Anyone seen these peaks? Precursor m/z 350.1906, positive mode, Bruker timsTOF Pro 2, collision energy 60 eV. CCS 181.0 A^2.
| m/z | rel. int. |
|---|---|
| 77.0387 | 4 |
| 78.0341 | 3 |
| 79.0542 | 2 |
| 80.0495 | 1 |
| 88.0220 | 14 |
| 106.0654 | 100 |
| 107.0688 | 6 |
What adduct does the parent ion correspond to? [M+H]+
Empirical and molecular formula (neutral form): C18H27N3O2S
Note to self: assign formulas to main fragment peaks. 106.0654 C7H8N+, 88.0220 C3H6NS+, 77.0387 C6H5+
How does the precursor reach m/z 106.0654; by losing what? C11H20N2O2S
Give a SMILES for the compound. CN(CCc1ccncc1)C(=O)C1CSCN1C(=O)CC(C)(C)C
What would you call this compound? 3-(3,3-dimethylbutanoyl)-N-methyl-N-[2-(pyridin-4-yl)ethyl]-1,3-thiazolidine-4-carboxamide
